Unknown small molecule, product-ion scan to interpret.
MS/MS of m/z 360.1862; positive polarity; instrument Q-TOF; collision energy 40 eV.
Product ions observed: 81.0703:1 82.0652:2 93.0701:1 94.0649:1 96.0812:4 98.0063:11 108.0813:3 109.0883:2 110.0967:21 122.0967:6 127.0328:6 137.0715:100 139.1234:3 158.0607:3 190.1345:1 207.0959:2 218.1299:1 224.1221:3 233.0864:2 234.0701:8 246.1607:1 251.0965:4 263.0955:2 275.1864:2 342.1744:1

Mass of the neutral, [M+H]+ basis: 360.1862 - 1.0073 = 359.1789 Da
Mass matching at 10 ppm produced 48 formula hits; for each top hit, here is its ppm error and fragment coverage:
C15H26FN5O2S -0.6 ppm, 90%
C16H30N3O2PS -2.0 ppm, 87%
C18H25N5OS +2.6 ppm, 96%
C17H27ClFN3O2 +3.7 ppm, 87%
C15H29N5OS2 -6.8 ppm, 86%
C18H25N5OS accounts for the largest share of fragment intensity and is selected (+2.6 ppm, RDBE 9).
Which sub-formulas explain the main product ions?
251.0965 C11H15N4OS+, loss of C7H11N
234.0701 C11H12N3OS+, loss of C7H14N2
137.0715 C7H9N2O+, loss of C11H17N3S
127.0328 C5H7N2S+, loss of C13H19N3O
122.0967 C8H12N+, loss of C10H14N4OS
110.0967 C7H12N+, loss of C11H14N4OS
108.0813 C7H10N+, loss of C11H16N4OS
98.0063 C4H4NS+, loss of C14H22N4O
96.0812 C6H10N+, loss of C12H16N4OS
Interpreted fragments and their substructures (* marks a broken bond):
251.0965 *N(Cc1nccs1)C(=O)c1cc(CCC)n[nH]1
137.0715 *C(=O)c1cc(CCC)n[nH]1
110.0967 *C1CC12CCNCC2
108.0813 *C1CC12CCNCC2
Here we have N-{6-azaspiro[2.5]octan-1-yl}-3-propyl-N-[(1,3-thiazol-2-yl)methyl]-1H-pyrazole-5-carboxamide, C18H25N5OS, whose SMILES is CCCc1cc(C(=O)N(Cc2nccs2)C2CC23CCNCC3)[nH]n1.
Similar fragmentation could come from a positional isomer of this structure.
